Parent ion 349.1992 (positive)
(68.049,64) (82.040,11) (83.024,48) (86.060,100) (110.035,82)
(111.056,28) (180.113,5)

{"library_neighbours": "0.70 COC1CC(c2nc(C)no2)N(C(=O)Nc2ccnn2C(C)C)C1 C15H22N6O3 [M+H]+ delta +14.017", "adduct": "[M+H]+", "neutral_mass": "348.1910", "formula": "C16H24N6O3", "smiles": "Cc1noc(C2CC(O)CN2C(=O)Nc2ccn(CCC(C)C)n2)n1", "instrument": "Bruker timsTOF Pro 2", "collision_energy": "60 eV", "ccs": "188.4"}
